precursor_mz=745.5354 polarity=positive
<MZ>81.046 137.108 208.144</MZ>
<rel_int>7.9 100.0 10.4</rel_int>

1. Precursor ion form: [2M+H]+
2. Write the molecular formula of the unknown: C20H32N6O
3. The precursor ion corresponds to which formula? C40H65N12O2+
4. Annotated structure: Cc1nn(C)c(C)c1C1C(CNCc2cnn(CC(C)C)c2)CC(=O)N1C
5. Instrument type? Bruker timsTOF Pro 2
6. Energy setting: 60 eV
7. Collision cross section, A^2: 282.5
